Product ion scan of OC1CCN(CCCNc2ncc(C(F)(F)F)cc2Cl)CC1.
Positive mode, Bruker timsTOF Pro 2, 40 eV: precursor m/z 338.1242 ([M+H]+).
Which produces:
+ (<5%): 98.097; 142.123. ++ (5-30%): 114.092. +++ (>30%): 209.009; 237.040.
